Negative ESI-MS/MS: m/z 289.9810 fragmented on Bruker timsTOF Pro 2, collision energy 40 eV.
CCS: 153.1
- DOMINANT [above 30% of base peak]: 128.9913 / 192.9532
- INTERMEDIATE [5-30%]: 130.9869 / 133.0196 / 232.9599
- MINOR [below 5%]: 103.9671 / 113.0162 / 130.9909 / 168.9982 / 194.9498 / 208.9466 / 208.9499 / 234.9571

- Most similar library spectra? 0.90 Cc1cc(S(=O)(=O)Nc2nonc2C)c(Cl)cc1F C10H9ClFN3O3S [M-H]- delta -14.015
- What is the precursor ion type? [M-H]-
- Give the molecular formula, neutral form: C9H7ClFN3O3S
- rdbe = 7
- In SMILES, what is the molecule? Cc1nonc1NS(=O)(=O)c1ccc(F)cc1Cl
